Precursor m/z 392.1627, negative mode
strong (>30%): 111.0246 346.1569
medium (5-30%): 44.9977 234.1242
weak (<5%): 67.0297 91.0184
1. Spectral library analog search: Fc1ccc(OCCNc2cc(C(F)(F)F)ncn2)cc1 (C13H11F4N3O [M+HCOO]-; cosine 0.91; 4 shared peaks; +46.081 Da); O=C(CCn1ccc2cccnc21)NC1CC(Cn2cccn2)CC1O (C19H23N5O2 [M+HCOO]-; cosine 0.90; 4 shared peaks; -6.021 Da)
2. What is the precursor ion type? [M+HCOO]-
3. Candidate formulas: C18H22FN3O3 (-0.1 ppm), C9H24F2N7O3P (-0.4 ppm), C14H21N9S (+1.3 ppm), C13H23ClFN7O (+2.4 ppm); 25 CHNOPSFCl formulas within 5 ppm
4. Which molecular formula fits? C18H22FN3O3
5. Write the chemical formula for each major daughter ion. 346.1569 C18H21FN3O3-; 234.1242 C12H16N3O2-; 111.0246 C6H4FO-
6. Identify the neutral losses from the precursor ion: CH2O2 (formic acid from the adduct) to 346.1569
7. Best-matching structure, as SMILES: c1cccc(OCCC(=O)NC2CC(Cn3ccnc3)CC2O)c1F
8. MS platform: Orbitrap ID-X
9. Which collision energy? stepped or merged NCE 15/20/60
